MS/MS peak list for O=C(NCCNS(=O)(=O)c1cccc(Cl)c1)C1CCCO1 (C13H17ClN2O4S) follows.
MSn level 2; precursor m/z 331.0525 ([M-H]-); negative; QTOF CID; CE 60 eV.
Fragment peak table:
[63.962, 0.04];
[77.965, 0.21];
[78.973, 0.03];
[78.974, 0.04];
[79.980, 0.03];
[90.035, 0.25];
[126.012, 0.85];
[189.974, 1.00]
CCS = 173.9
